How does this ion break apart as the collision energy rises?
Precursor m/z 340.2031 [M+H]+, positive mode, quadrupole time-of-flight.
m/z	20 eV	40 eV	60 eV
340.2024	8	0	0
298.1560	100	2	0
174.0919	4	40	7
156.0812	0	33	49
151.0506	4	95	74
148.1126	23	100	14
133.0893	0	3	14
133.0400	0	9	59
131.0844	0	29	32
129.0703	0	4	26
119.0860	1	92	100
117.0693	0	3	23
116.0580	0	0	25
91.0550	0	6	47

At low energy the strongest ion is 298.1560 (C17H20N3O2+), but at high energy 119.0860 (C9H11+) outgrows it.
Q: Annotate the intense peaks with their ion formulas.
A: 298.1560 C17H20N3O2+; 174.0919 C11H12NO+; 156.0812 C11H10N+; 151.0506 C7H7N2O2+; 148.1126 C10H14N+; 133.0893 C9H11N+; 133.0400 C7H5N2O+; 131.0844 C10H11+
Q: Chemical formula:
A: C20H25N3O2
Q: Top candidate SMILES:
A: Cc1ccc2c(c1)CCN(C(=O)NCc1ccnc(OC(C)C)c1)C2
